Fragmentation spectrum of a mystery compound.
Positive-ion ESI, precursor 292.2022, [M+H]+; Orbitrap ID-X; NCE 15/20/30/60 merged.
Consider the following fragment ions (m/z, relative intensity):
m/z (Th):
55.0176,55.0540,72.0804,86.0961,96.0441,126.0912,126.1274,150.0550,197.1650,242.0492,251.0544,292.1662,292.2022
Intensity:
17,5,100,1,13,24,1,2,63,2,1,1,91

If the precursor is [M+H]+, then M = 292.2022 - 1.0073 = 291.1949 Da.
Note: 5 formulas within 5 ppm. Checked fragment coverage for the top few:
C16H25N3O2 +0.8 ppm, 99%
C9H25N9S -1.5 ppm, 47%
C13H26FN3O3 -3.1 ppm, 92%
C14H30NO3P -4.8 ppm, 65%
Record: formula C16H25N3O2; mass accuracy +0.8 ppm; RDBE 6; chosen by fragment support.
Fragment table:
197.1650 C11H21N2O+, loss of C5H5NO
126.0912 C7H12NO+, loss of C9H14N2O
96.0441 C5H6NO+, loss of C11H20N2O
72.0804 C4H10N+, loss of C12H16N2O2
55.0176 C3H3O+, loss of C13H23N3O
Substructure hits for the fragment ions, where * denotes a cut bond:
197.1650 *CCC(=O)NCC(C)(C)N1CCCC1
126.0912 *CCC(=O)NCC(*)(C)C
96.0441 *n1ccccc1=O
72.0804 *N1CCCC1
The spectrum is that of N-[2-methyl-2-(pyrrolidin-1-yl)propyl]-3-(2-oxo-1,2-dihydropyridin-1-yl)propanamide, C16H25N3O2, SMILES CC(C)(CNC(=O)CCn1ccccc1=O)N1CCCC1.
Alternative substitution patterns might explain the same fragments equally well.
